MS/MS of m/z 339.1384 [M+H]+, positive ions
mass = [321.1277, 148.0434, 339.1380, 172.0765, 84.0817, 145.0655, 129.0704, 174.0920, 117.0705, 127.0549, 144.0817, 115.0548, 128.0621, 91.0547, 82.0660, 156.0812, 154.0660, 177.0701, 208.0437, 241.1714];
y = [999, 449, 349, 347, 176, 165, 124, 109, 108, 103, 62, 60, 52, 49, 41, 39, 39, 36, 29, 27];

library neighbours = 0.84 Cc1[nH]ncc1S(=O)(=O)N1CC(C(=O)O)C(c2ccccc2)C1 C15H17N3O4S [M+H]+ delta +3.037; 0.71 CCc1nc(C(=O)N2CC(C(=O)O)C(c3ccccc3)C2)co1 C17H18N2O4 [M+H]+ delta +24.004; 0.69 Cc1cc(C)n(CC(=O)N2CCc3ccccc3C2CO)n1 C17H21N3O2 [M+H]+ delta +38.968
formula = C16H22N2O4S
precursor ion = C16H23N2O4S+
smiles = CC1CCN(S(=O)(=O)N2CC(C(=O)O)C(c3ccccc3)C2)C1
instrument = Bruker timsTOF Pro 2
collision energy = stepped 20/40/60 eV
ccs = 173.8
